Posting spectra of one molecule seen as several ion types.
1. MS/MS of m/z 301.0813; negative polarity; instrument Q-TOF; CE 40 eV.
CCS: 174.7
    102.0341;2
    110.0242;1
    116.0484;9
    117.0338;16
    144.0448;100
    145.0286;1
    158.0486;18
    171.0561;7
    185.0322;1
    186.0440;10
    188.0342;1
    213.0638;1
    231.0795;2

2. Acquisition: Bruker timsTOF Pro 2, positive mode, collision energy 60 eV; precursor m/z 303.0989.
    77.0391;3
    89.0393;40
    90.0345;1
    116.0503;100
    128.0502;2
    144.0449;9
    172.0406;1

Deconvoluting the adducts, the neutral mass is 302.0886 from 301.0813 as [M-H]-, 302.0916 from 303.0989 as [M+H]+.
1. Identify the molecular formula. C15H14N2O5
2. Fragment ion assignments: from the [M+H]+ precursor, 144.0449 C9H6NO+, 116.0503 C8H6N+, 77.0391 C6H5+
3. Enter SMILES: c1cccc(-c2nc(C(=O)N3CCOC(C(=O)O)C3)co2)c1
